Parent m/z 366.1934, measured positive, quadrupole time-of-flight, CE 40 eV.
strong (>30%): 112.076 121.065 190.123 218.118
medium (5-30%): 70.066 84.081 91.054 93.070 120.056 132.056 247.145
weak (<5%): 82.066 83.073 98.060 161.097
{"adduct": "[M+H]+", "precursor_ion": "C20H24N5O2+", "fragments": "218.118 C13H16NO2+; 190.123 C12H16NO+; 121.065 C8H9O+; 112.076 C6H10NO+; 84.081 C5H10N+", "diagnostic_ions": "91.054 = benzyl/tropylium; 70.066 = pyrrolinium (proline/pyrrolidine immonium)", "formula": "C20H23N5O2", "rdbe": "12", "smiles": "O=C(COc1ccccc1CNCc1nnc2ccccn12)N1CCCC1"}
